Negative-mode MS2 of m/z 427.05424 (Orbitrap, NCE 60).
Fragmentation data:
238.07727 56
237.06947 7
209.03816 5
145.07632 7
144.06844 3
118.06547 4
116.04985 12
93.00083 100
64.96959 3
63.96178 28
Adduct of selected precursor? [M-H]-. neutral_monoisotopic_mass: 428.0631. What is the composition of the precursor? C18H20ClN2O4S2-. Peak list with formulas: 116.04985 C8H6N-, 93.00083 C2H5O2S-, 63.96178 O2S-. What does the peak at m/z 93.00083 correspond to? C2H5O2S-. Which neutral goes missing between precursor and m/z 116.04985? C10H14ClNO4S2. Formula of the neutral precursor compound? C18H21ClN2O4S2. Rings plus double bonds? 9. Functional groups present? aniline nitrogen, sulfonamide, benzene ring, aryl chloride. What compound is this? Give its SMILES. c12ccc(NS(=O)(=O)Cc3ccc(Cl)cc3)cc1CN(S(=O)(=O)CC)CC2.
